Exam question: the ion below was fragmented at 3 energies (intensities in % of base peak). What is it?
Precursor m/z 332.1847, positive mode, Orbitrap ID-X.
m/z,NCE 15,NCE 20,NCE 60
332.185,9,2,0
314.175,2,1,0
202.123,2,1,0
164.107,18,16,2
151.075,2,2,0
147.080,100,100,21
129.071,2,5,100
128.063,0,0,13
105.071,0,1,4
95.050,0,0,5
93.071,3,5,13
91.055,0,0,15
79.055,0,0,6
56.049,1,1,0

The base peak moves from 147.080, C10H11O+, at the lowest energy to 129.071, C10H9+, at the highest.
- Precursor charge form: [M+H]+
- Give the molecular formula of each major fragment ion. 164.107 C10H14NO+; 147.080 C10H11O+; 129.071 C10H9+; 128.063 C10H8+; 93.071 C7H9+; 91.055 C7H7+
- Molecular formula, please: C19H25NO4
- Proposed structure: C1(C(=O)O)CC2(CC(NC(=O)c3ccccc3C(C)C)CCO2)C1
